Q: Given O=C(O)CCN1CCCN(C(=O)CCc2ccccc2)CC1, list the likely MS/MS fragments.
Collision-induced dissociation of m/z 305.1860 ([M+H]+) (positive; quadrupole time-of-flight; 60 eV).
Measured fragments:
70.0662	6
77.0398	21
79.0553	26
82.0654	3
84.0458	3
84.0814	7
88.0767	5
91.0548	61
98.0604	2
103.0547	20
105.0706	100
113.1079	14
116.0709	4
202.1236	4
